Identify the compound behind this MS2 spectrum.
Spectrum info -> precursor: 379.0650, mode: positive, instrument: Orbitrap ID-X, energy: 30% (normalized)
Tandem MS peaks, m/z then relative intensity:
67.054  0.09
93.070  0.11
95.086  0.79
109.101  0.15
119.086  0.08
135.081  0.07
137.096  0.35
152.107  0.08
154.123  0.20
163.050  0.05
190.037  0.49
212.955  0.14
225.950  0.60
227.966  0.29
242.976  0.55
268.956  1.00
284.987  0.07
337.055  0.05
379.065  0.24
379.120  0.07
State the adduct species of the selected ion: [M+H]+
Determine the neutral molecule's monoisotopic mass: 378.0579
Looking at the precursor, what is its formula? C17H20BrN2O3+
Which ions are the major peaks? 268.956 C9H6BrN2O3+; 242.976 C8H8BrN2O2+; 227.966 C8H7BrNO2+; 225.950 C8H5BrNO2+; 190.037 C9H6N2O3+; 154.123 C9H16NO+; 137.096 C9H13O+; 95.086 C7H11+
Ion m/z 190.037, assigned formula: C9H6N2O3+
For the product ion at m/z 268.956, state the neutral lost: C8H14
Composition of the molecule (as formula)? C17H19BrN2O3
Rings/DBs: 9
Which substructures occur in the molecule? amide; benzene ring; aryl bromide
Compound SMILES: c12cc(Br)c(C=NNC(=O)C3C4CCCCC43C)cc1OCO2
